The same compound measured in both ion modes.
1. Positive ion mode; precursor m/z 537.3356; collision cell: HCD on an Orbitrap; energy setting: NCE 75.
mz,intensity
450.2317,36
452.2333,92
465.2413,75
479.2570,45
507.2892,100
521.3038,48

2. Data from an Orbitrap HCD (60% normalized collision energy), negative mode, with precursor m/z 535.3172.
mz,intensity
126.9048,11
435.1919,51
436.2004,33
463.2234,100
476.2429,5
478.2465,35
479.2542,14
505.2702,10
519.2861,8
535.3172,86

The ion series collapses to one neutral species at 536.3283 from 537.3356 as [M+H]+, 536.3245 from 535.3172 as [M-H]-.
Formula	C33H40N6O
Fragments	from the [M+H]+ precursor, 521.3038 C32H37N6O+, 507.2892 C31H35N6O+, 479.2570 C29H31N6O+, 465.2413 C28H29N6O+, 452.2333 C27H28N6O+
Class	Benzimidazoles / Phenylbenzimidazoles
Smiles	CN1CCN(c2ccc3nc(-c4ccc5nc(-c6cc(C(C)(C)C)c(O)c(C(C)(C)C)c6)[nH]c5c4)[nH]c3c2)CC1
